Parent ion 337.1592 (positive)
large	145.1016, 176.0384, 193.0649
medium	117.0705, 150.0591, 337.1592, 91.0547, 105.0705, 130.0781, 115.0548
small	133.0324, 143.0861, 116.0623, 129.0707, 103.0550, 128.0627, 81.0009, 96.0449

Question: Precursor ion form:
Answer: [M+H]+
Question: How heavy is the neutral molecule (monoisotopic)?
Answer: 336.1508
Question: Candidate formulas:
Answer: C7H20ClF3N10 (+1.8 ppm), C13H23F2N4O2P (-2.2 ppm), C17H24N2O3S (+3.5 ppm), C14H22F2N2O5 (+6.7 ppm); 48 CHNOPSFCl formulas within 10 ppm
Question: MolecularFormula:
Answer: C17H24N2O3S
Question: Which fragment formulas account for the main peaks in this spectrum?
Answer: 176.0384 C6H10NO3S+, 150.0591 C5H12NO2S+, 145.1016 C11H13+, 130.0781 C10H10+, 117.0705 C9H9+, 115.0548 C9H7+, 105.0705 C8H9+, 91.0547 C7H7+
Question: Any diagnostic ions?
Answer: 91.0547 = benzyl/tropylium
Question: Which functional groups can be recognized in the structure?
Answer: sulfone, urea, benzene ring, pyrrolidine
Question: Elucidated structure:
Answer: CC1CCC(NC(=O)N2CCC(S(C)(=O)=O)C2)c2ccccc21
Question: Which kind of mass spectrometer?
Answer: Bruker timsTOF Pro 2
Question: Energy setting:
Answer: 20/40/60 eV combined
